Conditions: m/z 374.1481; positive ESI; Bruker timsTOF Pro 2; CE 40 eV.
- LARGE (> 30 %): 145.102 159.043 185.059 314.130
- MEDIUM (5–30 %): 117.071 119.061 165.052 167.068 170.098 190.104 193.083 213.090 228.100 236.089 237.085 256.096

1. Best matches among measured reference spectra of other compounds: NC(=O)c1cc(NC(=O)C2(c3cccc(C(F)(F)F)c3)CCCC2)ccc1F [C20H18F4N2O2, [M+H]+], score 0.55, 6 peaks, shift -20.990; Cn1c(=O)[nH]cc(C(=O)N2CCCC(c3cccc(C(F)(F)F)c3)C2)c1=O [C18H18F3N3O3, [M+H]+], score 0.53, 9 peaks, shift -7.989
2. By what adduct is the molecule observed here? [M+H]+
3. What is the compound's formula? C20H18F3N3O
4. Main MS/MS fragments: 314.130 C20H16N3O+; 237.085 C12H11F2N2O+; 236.089 C13H12F2NO+; 185.059 C10H8F3+; 159.043 C8H6F3+
5. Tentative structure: N#Cc1ccc(NC(=O)N2CCCCC2c2cccc(C(F)(F)F)c2)cc1
6. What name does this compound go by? N-(4-cyanophenyl)-2-[3-(trifluoromethyl)phenyl]piperidine-1-carboxamide
